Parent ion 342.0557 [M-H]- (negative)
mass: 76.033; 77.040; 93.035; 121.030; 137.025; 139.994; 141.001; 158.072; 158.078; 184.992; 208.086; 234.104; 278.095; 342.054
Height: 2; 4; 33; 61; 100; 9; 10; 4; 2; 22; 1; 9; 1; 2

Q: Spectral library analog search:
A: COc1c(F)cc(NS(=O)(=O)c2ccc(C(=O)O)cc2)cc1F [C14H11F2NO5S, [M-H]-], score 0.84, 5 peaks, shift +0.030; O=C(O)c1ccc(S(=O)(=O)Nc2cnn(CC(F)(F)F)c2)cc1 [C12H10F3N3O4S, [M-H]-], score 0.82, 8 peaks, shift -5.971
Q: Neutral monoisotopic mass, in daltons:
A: 343.0627
Q: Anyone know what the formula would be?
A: C16H13N3O4S
Q: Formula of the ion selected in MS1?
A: C16H12N3O4S-
Q: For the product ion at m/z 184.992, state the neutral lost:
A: C9H7N3
Q: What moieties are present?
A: carboxylic acid, sulfonamide, benzene ring, pyrazole
Q: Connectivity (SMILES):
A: O=C(O)c1ccc(S(=O)(=O)Nc2cc(-c3ccccc3)n[nH]2)cc1
Q: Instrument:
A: Bruker timsTOF Pro 2
Q: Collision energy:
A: 40 eV
Q: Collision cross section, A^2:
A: 180.3
